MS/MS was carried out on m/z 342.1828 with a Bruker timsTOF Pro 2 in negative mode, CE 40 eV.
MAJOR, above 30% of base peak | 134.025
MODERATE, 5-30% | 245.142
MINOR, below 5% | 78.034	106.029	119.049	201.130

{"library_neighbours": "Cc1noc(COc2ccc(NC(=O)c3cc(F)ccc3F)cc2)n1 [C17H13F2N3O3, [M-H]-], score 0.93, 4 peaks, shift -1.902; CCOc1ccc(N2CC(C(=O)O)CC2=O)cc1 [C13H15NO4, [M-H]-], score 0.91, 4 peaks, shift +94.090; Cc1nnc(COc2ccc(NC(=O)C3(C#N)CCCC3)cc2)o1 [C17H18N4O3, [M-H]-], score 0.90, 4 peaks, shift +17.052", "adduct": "[M-H]-", "candidate_formulas": "C19H25N3O3 (+1.4 ppm), C16H32ClF2NS (-3.3 ppm), C12H22FN9O2 (+5.9 ppm); 39 CHNOPSFCl formulas within 10 ppm", "formula": "C19H25N3O3", "fragments": "245.142 C15H19NO2-; 134.025 C7H4NO2-; 106.029 C6H4NO-; 78.034 C5H4N-", "smiles": "Cc1nnc(COc2ccc(NC(=O)CCC3CCCCC3)cc2)o1", "name": "3-cyclohexyl-N-{4-[(5-methyl-1,3,4-oxadiazol-2-yl)methoxy]phenyl}propanamide"}
